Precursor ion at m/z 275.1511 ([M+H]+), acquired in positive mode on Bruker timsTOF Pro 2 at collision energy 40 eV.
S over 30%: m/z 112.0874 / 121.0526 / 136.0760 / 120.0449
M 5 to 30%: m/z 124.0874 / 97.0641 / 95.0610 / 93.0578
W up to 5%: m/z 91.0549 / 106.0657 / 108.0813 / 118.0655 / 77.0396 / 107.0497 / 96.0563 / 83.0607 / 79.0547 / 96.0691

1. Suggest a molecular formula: C14H18N4O2
2. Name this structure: N-(1,3-dimethyl-1H-pyrazol-5-yl)-2-[(2-methoxyphenyl)amino]acetamide
3. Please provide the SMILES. COc1ccccc1NCC(=O)Nc1cc(C)nn1C
